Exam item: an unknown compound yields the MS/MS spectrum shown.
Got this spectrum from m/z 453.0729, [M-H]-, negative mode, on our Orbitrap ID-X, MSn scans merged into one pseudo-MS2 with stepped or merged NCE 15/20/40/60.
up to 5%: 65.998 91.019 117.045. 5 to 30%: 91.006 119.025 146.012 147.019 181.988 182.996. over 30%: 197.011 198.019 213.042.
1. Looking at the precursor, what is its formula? C19H19Cl2N4O5-
2. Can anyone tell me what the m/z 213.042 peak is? C10H5N4O2-
3. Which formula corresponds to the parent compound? C19H20Cl2N4O5
4. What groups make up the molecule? methoxy; urea; benzene ring; aryl chloride
5. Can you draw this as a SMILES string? c1c(C=NNC(=O)NN=Cc2cc(Cl)c(OC)c(OC)c2)cc(OC)c(OC)c1Cl
